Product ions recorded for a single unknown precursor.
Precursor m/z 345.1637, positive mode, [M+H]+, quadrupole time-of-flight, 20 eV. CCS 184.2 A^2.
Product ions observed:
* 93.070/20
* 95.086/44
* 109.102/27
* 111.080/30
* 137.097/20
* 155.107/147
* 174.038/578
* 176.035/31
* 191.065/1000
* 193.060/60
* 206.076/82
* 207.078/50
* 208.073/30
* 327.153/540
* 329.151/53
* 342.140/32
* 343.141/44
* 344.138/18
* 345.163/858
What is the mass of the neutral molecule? 344.1558
Neutral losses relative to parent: H2O (water) to 327.153
Anyone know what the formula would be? C19H24N2O2S
Anyone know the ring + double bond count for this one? 9
Structure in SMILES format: CCC1CC(CC(=O)NCc2nc(-c3ccccc3)cs2)CCO1
